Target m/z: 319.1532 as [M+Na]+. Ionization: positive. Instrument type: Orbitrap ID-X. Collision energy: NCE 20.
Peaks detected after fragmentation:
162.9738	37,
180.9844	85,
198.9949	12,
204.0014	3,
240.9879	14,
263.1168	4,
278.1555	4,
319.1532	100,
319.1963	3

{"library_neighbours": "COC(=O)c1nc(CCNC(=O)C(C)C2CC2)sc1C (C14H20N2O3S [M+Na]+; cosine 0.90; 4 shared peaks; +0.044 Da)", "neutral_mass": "296.1637", "candidate_formulas": "C9H22ClFN8 (-0.1 ppm), C17H20N4O (+0.9 ppm), C14H29FOS2 (-1.4 ppm), C17H28S2 (+2.5 ppm), C15H25N2O2P (-4.7 ppm); 8 CHNOPSFCl formulas within 5 ppm", "formula": "C17H20N4O", "groups": "amide; benzene ring; pyrrolidine", "smiles": "O=C(c1ccccc1)N1CCC(Cn2cc(C3CC3)nn2)C1"}
